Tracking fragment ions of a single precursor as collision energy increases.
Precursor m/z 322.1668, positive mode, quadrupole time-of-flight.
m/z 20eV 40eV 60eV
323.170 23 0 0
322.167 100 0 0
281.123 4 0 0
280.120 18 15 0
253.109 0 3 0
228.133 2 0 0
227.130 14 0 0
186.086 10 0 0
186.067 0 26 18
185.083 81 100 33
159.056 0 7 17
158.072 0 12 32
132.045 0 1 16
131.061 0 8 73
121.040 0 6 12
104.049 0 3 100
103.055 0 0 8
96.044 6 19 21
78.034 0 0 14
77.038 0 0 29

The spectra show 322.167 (C18H20N5O+) as the strongest signal at low energy, with 104.049 (C7H6N+) taking its place at high energy.
ADDUCT: [M+H]+
FRAGMENTS: 280.120 C15H14N5O+, 227.130 C13H15N4+, 186.067 C10H8N3O+, 185.083 C10H9N4+, 158.072 C9H8N3+, 132.045 C8H6NO+, 131.061 C8H7N2+, 121.040 C6H5N2O+
FORMULA: C18H19N5O
NAME: 3-methyl-N-(propan-2-yl)-N-(pyridin-3-yl)-4-(1H-1,2,4-triazol-1-yl)benzamide
SMILES: c1ccncc1N(C(=O)c1ccc(-n2cncn2)c(C)c1)C(C)C
